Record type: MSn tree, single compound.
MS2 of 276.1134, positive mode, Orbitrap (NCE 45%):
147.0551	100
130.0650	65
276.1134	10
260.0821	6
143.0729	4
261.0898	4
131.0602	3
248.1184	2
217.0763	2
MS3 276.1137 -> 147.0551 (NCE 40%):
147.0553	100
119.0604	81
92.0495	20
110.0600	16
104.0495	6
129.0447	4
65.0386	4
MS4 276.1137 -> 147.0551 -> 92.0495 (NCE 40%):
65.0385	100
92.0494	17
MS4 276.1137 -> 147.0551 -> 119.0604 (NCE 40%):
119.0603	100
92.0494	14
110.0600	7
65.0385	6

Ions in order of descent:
C17H14N3O+ -(C9H7N)-> C8H7N2O+ -(C2HNO)-> C6H6N+
C17H14N3O+ -(C9H7N)-> C8H7N2O+ -(CO)-> C7H7N2+
Question: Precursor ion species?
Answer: [M+H]+
Question: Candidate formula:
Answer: C17H13N3O
Question: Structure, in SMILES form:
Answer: Cn1cc(C=C2C(=O)Nc3cccnc32)c2ccccc21
